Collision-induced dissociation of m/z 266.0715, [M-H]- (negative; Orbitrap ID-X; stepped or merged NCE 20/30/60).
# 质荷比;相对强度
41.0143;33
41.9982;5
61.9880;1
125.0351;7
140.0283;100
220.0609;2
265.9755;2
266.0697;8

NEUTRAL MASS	267.0790
FORMULA	C10H13N5O2S
DIAGNOSTIC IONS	41.9982 = cyanate
SMILES	N(C(=O)Nc1nc(C2CC2)ns1)C1CCNC1=O
